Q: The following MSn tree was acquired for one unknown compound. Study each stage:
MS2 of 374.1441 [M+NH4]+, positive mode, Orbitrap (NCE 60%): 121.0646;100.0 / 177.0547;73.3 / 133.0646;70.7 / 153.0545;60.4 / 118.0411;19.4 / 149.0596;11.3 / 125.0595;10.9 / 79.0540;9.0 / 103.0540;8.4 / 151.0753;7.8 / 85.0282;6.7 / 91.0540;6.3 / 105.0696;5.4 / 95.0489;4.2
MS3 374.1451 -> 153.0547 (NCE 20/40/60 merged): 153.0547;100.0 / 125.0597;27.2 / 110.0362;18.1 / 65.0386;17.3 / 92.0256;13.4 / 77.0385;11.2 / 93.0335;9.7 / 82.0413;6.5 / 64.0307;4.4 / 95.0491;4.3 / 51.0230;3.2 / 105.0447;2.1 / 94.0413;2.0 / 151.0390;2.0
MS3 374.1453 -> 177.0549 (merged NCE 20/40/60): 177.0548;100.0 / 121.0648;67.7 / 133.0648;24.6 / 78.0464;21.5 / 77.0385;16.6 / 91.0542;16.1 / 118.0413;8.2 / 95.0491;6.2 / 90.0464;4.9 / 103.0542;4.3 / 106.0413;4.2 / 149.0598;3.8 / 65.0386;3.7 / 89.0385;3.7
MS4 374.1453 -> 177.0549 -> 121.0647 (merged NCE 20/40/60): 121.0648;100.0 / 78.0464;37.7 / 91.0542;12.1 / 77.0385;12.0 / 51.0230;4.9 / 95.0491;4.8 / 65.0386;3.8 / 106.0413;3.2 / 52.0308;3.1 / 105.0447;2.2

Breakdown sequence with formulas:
C16H24NO9+ -(C8H15NO6)-> C8H9O3+
C16H24NO9+ -(C6H15NO6)-> C10H9O3+ -(C2O2)-> C8H9O+
FORMULA	C16H20O9
CLASS	Organic oxygen compounds > Organooxygen compounds > Carbohydrates and carbohydrate conjugates
NAME	2-beta-D-Glucopyranosyloxy-4-methoxy-cis-cinnamic acid
SMILES	COc1ccc(C=CC(=O)O)c(OC2OC(CO)C(O)C(O)C2O)c1
MAIN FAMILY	Asteraceae
